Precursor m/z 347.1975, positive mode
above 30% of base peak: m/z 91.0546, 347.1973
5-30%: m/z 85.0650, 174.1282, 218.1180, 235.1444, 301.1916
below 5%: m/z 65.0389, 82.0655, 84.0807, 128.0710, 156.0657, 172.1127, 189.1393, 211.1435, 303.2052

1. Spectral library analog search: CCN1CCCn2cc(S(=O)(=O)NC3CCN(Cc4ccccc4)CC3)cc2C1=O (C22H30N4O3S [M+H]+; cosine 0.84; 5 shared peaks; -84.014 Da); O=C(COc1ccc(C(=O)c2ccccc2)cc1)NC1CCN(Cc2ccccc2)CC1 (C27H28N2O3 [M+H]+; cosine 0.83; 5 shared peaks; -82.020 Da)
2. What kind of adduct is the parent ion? [M+H]+
3. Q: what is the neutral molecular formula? C19H26N2O4
4. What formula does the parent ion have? C19H27N2O4+
5. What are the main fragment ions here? 218.1180 C13H16NO2+, 174.1282 C12H16N+, 91.0546 C7H7+
6. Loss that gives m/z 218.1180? C6H11NO2
7. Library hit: 1-benzyl-3-(oxane-2-amido)piperidine-3-carboxylic acid
8. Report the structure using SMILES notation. N(C(=O)C1CCCCO1)C1(C(=O)O)CCCN(Cc2ccccc2)C1
9. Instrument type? Bruker timsTOF Pro 2
10. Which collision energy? 20/40/60 eV combined
11. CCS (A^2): 186.0
